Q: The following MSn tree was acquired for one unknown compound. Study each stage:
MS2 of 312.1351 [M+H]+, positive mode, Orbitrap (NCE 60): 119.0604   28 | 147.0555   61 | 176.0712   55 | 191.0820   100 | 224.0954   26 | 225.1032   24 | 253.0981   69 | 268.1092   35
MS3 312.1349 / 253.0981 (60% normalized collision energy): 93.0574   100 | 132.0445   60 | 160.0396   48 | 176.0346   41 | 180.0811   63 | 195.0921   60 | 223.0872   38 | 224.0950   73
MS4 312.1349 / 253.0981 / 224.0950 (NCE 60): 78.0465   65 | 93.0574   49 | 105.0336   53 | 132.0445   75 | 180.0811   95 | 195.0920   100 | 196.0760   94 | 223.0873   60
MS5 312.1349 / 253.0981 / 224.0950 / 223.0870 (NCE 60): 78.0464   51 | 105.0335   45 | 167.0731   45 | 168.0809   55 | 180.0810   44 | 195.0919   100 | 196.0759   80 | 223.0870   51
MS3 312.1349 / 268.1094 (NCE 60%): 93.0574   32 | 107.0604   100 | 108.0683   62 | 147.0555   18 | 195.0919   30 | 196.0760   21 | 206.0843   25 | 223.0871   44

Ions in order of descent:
C17H18N3O3+, minus C2H5NO gives C15H13N2O2+, minus CHO gives C14H12N2O+, minus H gives C14H11N2O+
FORMULA: C17H17N3O3
SMILES: COc1cc2c(cc1OC)C(c1ccc(N)cc1)=NNC(=O)C2
NAME: CFM-2
